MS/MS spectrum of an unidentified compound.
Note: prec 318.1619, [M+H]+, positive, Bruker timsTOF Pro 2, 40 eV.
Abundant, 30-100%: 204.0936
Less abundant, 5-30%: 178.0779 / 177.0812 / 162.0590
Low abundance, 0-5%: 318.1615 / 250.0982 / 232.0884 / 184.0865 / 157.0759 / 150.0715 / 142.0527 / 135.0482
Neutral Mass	317.1540
Precursor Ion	C17H21FN3O2+
Fragments	232.0884 C12H11FN3O+, 204.0936 C11H11FN3+, 184.0865 C11H10N3+, 178.0779 C9H9FN3+, 162.0590 C9H7FN2+, 135.0482 C8H6FN+
Formula	C17H20FN3O2
Rdbe	9
Groups	amide; benzene ring; pyrazole; aryl fluoride
Smiles	CC(OC1CCCC1)C(=O)Nc1ccc(-n2cccn2)c(F)c1
Name	2-(cyclopentyloxy)-N-[3-fluoro-4-(1H-pyrazol-1-yl)phenyl]propanamide
